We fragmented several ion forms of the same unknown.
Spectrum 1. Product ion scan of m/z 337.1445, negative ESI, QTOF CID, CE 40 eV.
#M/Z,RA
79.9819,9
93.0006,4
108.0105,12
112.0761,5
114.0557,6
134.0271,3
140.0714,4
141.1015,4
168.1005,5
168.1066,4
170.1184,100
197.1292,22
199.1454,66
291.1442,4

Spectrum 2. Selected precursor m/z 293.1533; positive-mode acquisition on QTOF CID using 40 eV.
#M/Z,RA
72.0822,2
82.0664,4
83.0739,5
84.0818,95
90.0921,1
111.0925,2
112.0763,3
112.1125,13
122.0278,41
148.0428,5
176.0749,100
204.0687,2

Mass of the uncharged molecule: 292.1463 from 337.1445 as [M+HCOO]-, 292.1460 from 293.1533 as [M+H]+.
formula	C12H24N2O4S
fragments	from the [M+H]+ precursor, 176.0749 C7H14NO2S+; 122.0278 C3H8NO2S+; 112.1125 C7H14N+; 84.0818 C5H10N+; 83.0739 C5H9N+
smiles	CCC(O)CNC(=O)C1CCCN(S(=O)(=O)CC)C1
